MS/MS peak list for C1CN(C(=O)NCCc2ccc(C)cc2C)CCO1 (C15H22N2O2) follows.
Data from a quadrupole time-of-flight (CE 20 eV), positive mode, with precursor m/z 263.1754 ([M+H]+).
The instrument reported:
**intense (> 30 %)** 88.0760 [C4H10NO+] 114.0553 [C5H8NO2+] 133.1017 [C10H13+] 263.1759 [C15H23N2O2+]
**moderate (5–30 %)** 70.0292 [C3H4NO+] 176.1069 [C11H14NO+]
**faint (≤ 5 %)** 70.0659 [C4H8N+]
Ion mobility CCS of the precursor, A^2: 159.9
